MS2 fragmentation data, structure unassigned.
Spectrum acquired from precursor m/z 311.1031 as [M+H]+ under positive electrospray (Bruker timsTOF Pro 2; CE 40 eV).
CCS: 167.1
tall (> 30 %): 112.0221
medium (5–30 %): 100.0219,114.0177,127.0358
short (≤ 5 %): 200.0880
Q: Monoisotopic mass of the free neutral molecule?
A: 310.0951
Q: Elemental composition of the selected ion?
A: C15H17F2N2OS+
Q: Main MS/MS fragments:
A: 200.0880 C10H12F2NO+; 127.0358 C7H5F2+; 112.0221 C5H6NS+; 100.0219 C4H6NS+
Q: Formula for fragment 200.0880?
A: C10H12F2NO+
Q: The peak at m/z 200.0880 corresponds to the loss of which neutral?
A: C5H5NS
Q: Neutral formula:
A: C15H16F2N2OS
Q: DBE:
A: 8
Q: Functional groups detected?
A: amide, benzene ring, thiazole, aryl fluoride
Q: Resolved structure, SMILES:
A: CCN(CCc1nccs1)C(=O)Cc1ccc(F)c(F)c1
